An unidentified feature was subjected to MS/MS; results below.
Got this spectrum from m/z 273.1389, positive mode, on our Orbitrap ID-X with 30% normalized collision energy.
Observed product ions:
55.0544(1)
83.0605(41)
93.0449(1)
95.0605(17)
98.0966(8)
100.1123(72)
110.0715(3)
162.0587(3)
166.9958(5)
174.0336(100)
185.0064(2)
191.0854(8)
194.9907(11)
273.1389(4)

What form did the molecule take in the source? [M+H]+. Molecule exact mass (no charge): 272.1307. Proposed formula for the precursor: C11H21N4O2S+. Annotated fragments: 174.0336 C5H8N3O2S+, 100.1123 C6H14N+, 83.0605 C4H7N2+. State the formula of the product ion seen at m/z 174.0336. C5H8N3O2S+. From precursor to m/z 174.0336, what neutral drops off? C6H13N. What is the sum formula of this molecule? C11H20N4O2S. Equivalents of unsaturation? 4. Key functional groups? sulfonamide; piperidine; pyrazole. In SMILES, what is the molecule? Cc1[nH]ncc1CNS(=O)(=O)N1CCCCC1C.
